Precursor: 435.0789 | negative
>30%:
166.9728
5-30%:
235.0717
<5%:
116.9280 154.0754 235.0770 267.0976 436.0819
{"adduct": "[M-H]-", "neutral_mass": "436.0860", "candidate_formulas": "C20H21ClN2O5S (+0.5 ppm), C13H12F4N8O5 (-1.2 ppm), C12H18F5N6O2PS (-1.8 ppm), C18H20F4N2O2S2 (-9.3 ppm); 322 CHNOPSFCl formulas within 10 ppm", "formula": "C20H21ClN2O5S", "fragments": "235.0717 C11H11N2O4-; 166.9728 C8H4ClS-", "smiles": "COC(=O)C12CCOCC1CN(C(=O)CNC(=O)c1sc3ccccc3c1Cl)C2", "instrument": "Bruker timsTOF Pro 2", "collision_energy": "20 eV", "ccs": "199.6"}
